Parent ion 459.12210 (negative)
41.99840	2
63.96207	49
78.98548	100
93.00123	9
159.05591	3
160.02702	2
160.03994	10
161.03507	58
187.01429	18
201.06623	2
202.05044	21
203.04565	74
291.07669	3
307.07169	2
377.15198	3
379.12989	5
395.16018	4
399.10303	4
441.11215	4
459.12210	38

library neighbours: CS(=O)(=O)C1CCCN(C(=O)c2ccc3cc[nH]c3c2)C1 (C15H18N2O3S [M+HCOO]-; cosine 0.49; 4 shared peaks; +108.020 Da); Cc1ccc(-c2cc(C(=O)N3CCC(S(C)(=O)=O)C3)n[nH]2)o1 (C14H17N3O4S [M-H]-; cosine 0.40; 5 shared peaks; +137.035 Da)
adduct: [M-H]-
formula: C22H24N2O7S
fragments: 203.04565 C10H7N2O3-; 161.03507 C8H5N2O2-; 78.98548 CH3O2S-
class: Isoindoles and derivatives / Isoindolines
name: Apremilast
smiles: CCOc1cc(C(CS(C)(=O)=O)N2C(=O)c3cccc(NC(C)=O)c3C2=O)ccc1OC
instrument: Orbitrap ID-X
collision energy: merged NCE 20/30/60
